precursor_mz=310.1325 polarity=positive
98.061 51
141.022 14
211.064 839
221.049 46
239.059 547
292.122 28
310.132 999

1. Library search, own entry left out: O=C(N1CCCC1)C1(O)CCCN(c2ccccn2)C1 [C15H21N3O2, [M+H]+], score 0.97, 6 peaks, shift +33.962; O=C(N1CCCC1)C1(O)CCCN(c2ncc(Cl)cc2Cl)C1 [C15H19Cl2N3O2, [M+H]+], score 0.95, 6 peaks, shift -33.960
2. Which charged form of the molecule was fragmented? [M+H]+
3. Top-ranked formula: C15H20ClN3O2
4. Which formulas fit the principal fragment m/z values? 239.059 C11H12ClN2O2+, 221.049 C11H10ClN2O+, 211.064 C10H12ClN2O+, 98.061 C5H8NO+
5. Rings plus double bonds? 7
6. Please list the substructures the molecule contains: amide, alcohol, pyridine, piperidine, pyrrolidine, aryl chloride
7. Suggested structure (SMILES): O=C(N1CCCC1)C1(O)CCCN(c2ccc(Cl)cn2)C1
8. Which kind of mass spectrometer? Bruker timsTOF Pro 2
9. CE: 20 eV
10. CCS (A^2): 169.0
